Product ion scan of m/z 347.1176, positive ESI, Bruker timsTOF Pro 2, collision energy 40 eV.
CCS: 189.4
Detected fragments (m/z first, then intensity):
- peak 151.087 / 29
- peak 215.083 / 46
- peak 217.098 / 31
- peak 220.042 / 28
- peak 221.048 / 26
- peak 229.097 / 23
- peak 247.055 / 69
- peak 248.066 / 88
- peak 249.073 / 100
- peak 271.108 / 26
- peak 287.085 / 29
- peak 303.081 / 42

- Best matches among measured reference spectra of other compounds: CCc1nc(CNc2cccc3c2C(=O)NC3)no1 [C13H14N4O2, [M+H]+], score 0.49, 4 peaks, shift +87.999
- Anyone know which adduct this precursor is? [M+H]+
- Which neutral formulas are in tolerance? C16H15F5N2O (-0.4 ppm), C16H18N4O3S (+1.0 ppm), C8H23ClN8OS2 (-6.2 ppm); 89 CHNOPSFCl formulas within 10 ppm
- Neutral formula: C16H18N4O3S
- Assigned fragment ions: 247.055 C12H11N2O2S+, 217.098 C12H13N2O2+, 151.087 C8H11N2O+
- Compute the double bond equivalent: 10
- Which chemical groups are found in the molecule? amide; lactam; methoxy; benzene ring
- Structure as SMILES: CCc1nnsc1C(=O)Nc1ccc(N2CCCC2=O)c(OC)c1
- Can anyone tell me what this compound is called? 4-ethyl-N-[3-methoxy-4-(2-oxopyrrolidin-1-yl)phenyl]-1,2,3-thiadiazole-5-carboxamide
